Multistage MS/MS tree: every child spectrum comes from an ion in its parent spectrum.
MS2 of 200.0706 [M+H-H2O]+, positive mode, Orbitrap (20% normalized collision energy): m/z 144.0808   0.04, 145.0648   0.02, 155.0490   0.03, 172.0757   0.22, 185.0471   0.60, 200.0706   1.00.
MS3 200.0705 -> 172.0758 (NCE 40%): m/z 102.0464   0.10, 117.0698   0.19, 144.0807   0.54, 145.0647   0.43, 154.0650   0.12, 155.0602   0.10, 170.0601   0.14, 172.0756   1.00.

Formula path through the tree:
C12H10NO2+ -(CO)-> C11H10NO+
FORMULA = C12H11NO3
SMILES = COc1ccccc1-c1c[nH]cc1C(=O)O
NAME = 4-(2-methoxyphenyl)-1H-pyrrole-3-carboxylic acid
